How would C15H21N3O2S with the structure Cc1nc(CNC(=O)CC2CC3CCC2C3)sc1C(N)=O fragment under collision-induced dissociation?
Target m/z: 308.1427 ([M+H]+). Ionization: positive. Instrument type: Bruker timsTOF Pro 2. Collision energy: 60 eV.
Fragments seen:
mz,intensity,formula
67.055,742,C5H7+
72.004,190,
81.070,254,C6H9+
83.061,178,
85.011,162,
86.006,139,
95.086,999,C7H11+
100.022,196,C4H6NS+
109.102,535,C8H13+
112.022,383,C5H6NS+
127.033,590,C5H7N2S+
155.028,512,C6H7N2OS+
